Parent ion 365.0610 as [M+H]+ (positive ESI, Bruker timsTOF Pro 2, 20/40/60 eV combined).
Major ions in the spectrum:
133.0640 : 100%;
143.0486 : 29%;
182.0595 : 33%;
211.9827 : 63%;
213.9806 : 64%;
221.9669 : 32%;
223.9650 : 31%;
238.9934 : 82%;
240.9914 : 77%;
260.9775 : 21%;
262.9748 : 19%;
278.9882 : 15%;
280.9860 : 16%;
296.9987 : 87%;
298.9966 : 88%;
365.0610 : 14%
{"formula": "C15H17BrN4O2", "smiles": "n1cncn1-c1ccc(Br)cc1NC(=O)COC1CCCC1"}
